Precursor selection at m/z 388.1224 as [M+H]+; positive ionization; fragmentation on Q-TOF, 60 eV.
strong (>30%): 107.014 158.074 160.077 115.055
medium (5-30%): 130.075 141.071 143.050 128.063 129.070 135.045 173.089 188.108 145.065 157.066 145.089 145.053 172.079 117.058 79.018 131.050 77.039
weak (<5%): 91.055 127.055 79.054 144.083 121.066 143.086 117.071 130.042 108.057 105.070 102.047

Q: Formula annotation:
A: C20H21NO5S
Q: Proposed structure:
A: COc1ccc2c(c1)C1(CC1)CN(S(=O)(=O)c1cccc3c1OCCO3)C2
